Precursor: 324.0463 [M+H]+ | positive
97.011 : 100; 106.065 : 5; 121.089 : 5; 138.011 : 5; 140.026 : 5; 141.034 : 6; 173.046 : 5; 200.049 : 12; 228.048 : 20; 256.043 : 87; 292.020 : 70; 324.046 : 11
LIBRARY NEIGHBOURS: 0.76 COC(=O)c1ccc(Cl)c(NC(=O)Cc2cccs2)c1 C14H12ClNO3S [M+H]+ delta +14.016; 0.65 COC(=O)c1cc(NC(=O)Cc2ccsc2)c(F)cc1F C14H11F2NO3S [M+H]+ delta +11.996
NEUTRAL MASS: 323.0383
FORMULA: C15H14ClNO3S
RDBE: 9
SMILES: COC(=O)c1ccc(Cl)c(NC(=O)Cc2ccsc2)c1C
NAME: methyl 4-chloro-2-methyl-3-[2-(thiophen-3-yl)acetamido]benzoate
INSTRUMENT: Bruker timsTOF Pro 2
COLLISION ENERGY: stepped 20/40/60 eV
CCS: 171.9
